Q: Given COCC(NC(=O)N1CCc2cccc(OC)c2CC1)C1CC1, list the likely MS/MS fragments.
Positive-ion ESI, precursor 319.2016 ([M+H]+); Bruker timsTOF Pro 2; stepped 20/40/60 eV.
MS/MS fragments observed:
204.103 (1000)[C12H14NO2+] 161.097 (585)[C11H13O+] 221.129 (580)[C12H17N2O2+] 319.202 (491)[C18H27N2O3+] 178.123 (267)[C11H16NO+] 162.093 (219)[C10H12NO+] 91.055 (217)[C7H7+] 146.073 (196)[C10H10O+] 149.097 (118)[C10H13O+] 131.050 (117)[C9H7O+] 287.176 (106)[C17H23N2O2+] 121.065 (96)[C8H9O+] 129.070 (81)[C10H9+] 128.062 (75)[C10H8+] 105.070 (73)[C8H9+]
Collision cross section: 171.7
